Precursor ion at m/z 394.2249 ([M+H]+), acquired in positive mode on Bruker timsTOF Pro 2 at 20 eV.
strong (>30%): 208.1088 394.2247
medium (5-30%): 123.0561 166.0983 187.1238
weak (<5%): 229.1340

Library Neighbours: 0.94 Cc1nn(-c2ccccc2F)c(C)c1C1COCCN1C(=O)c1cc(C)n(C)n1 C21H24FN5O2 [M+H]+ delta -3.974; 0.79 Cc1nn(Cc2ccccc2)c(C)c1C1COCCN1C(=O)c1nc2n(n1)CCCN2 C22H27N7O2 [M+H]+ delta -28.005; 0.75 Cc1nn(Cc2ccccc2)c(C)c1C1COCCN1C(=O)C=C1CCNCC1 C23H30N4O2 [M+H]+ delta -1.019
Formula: C22H27N5O2
Smiles: Cc1nn(Cc2ccccc2)c(C)c1C1COCCN1C(=O)c1cc(C)n(C)n1
